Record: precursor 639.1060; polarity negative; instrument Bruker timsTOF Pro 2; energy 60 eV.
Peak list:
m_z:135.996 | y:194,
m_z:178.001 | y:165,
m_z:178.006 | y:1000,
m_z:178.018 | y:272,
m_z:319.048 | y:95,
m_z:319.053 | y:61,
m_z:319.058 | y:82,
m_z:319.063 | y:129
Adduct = [2M-H]-
Formula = C15H13ClN2O4
Fragments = 178.006 C9H5ClNO-
Rdbe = 10
Smiles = O=C(O)C1CCN(C(=O)c2cc(-c3cccc(Cl)c3)on2)C1
